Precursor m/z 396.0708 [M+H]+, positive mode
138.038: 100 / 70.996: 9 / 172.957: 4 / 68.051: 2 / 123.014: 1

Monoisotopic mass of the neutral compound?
395.0626
Give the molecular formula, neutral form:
C18H19Cl2N3OS
Formula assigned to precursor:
C18H20Cl2N3OS+
For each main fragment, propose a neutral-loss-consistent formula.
138.038 C7H8NS+
Compound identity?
1-[(2-cyclopropyl-1,3-thiazol-4-yl)methyl]-4-(2,3-dichlorobenzoyl)piperazine
Resolved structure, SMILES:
O=C(c1cccc(Cl)c1Cl)N1CCN(Cc2csc(C3CC3)n2)CC1
MS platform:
Bruker timsTOF Pro 2
CE:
40 eV
Collision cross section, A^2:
193.4
